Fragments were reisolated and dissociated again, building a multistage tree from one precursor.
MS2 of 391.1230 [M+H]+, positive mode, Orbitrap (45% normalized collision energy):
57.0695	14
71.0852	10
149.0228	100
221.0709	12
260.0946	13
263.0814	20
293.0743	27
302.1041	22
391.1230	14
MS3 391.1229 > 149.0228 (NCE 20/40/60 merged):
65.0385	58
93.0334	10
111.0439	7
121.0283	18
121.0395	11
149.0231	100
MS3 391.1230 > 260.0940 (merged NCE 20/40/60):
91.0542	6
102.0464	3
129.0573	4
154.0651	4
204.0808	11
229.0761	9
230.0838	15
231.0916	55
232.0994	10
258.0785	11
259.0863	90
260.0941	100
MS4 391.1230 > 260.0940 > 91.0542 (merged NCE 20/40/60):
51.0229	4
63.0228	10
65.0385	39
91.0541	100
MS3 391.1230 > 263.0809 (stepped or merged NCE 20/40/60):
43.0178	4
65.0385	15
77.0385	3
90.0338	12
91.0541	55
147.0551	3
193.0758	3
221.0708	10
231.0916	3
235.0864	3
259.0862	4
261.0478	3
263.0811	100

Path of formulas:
C21H19N4O2S+ -(C5H8N2S)-> C16H11N2O2+
What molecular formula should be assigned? C21H18N4O2S
Structure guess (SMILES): CNc1nc(C)c(-c2nc3ccccc3c(=O)n2-c2ccc(C(C)=O)cc2)s1
Identified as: 3-(4-acetylphenyl)-2-[4-methyl-2-(methylamino)-1,3-thiazol-5-yl]-4(3H)-quinazolinone
